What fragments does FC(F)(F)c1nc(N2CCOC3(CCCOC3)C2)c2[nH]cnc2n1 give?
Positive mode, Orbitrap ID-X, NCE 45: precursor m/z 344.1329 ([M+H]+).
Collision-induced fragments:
* 43.0178 [40] "C2H3O+"
* 67.0541 [25] "C5H7+"
* 69.0698 [102] "C5H9+"
* 79.0541 [116] "C6H7+"
* 97.0647 [1000] "C6H9O+"
* 210.0587 [47] "C8H6F2N5+"
* 216.0494 [24] "C7H5F3N5+"
* 218.0636 [68]
* 228.0694 [70] "C8H8F2N5O+"
* 230.0651 [464] "C8H7F3N5+"
* 248.0757 [42] "C8H9F3N5O+"
* 260.0755 [151] "C9H9F3N5O+"
* 344.1329 [208] "C14H17F3N5O2+"
